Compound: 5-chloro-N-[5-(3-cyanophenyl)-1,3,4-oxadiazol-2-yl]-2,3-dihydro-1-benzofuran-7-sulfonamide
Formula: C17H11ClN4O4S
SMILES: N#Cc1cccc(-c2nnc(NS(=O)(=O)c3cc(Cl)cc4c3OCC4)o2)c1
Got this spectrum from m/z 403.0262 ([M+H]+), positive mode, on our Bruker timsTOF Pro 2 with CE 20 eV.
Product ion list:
> mass: 216.972 | abundance: 999 | ion: C8H6ClO3S+
> mass: 403.026 | abundance: 631 | ion: C17H12ClN4O4S+
> mass: 153.011 | abundance: 317 | ion: C8H6ClO+
> mass: 169.006 | abundance: 55
> mass: 125.016 | abundance: 52 | ion: C7H6Cl+
